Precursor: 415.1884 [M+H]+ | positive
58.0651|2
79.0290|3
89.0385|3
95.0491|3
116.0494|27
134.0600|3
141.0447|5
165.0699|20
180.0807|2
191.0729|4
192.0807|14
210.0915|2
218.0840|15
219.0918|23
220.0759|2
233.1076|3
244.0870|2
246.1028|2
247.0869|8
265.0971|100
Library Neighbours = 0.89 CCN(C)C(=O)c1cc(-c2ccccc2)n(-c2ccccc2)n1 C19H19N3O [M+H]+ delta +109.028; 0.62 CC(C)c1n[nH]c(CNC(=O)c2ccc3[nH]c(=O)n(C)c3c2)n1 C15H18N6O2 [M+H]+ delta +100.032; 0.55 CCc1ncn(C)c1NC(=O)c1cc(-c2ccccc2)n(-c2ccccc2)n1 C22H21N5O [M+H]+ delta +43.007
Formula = C23H22N6O2
Precursor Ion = C23H23N6O2+
Fragments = 247.0869 C16H11N2O+, 219.0918 C15H11N2+, 218.0840 C15H10N2+
Smiles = CN(C)C(=O)Cn1ccc(NC(=O)c2cc(-c3ccccc3)n(-c3ccccc3)n2)n1
Instrument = Orbitrap ID-X
Collision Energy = NCE 60%
